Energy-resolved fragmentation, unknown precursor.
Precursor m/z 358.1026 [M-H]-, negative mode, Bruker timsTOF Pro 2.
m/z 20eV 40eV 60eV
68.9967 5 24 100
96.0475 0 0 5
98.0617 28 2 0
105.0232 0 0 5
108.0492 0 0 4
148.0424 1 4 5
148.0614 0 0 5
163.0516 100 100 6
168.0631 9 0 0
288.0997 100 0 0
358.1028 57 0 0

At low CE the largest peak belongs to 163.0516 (C8H7N2O2-); by high CE, 68.9967 (CF3-) is largest.
- State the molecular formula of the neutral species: C15H16F3N3O4
- What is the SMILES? Cc1occc1-c1cc(NC(=O)N2CCC(O)(C(F)(F)F)CC2)no1
